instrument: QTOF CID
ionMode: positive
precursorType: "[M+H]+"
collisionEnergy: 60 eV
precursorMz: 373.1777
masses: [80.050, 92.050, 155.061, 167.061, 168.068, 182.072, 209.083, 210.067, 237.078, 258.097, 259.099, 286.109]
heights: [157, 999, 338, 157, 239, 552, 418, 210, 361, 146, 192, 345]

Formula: C21H20N6O
Smiles: c1(C(=O)NCCC)cc(-c2cccnc2)nc2c1cnn2Cc1cccnc1
